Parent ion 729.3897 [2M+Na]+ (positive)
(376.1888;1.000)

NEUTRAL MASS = 353.1991
FORMULA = C22H27NO3
INSTRUMENT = Bruker timsTOF Pro 2
COLLISION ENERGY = 40 eV
CCS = 276.2
